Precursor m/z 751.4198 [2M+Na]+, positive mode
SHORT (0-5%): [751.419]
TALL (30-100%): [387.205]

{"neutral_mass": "364.2151", "formula": "C23H28N2O2", "fragments": "387.205 C23H28N2NaO2+", "rdbe": "11", "instrument": "Bruker timsTOF Pro 2", "collision_energy": "20 eV", "ccs": "279.5"}
